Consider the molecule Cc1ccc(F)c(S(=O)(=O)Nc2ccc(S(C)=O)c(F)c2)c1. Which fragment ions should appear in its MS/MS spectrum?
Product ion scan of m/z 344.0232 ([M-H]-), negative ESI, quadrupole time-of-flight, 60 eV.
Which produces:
109.046 [100.0] "C7H6F-"
89.042 [15.7]
89.044 [9.9]
173.003 [4.4]
89.040 [3.5] "C7H5-"
CCS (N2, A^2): 174.1
